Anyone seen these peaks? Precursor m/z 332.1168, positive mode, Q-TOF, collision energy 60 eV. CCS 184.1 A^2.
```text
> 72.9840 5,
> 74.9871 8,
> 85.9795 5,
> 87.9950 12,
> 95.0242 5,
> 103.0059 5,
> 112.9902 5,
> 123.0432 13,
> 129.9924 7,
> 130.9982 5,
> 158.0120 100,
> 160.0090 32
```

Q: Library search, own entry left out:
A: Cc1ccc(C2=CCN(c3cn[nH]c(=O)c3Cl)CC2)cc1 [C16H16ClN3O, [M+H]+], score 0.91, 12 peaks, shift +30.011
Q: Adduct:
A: [M+H]+
Q: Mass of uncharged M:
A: 331.1088
Q: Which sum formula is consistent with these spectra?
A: C17H18ClN3O2
Q: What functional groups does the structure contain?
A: benzene ring; aryl chloride
Q: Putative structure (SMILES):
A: CCOc1ccc(C2=CCN(c3cn[nH]c(=O)c3Cl)CC2)cc1
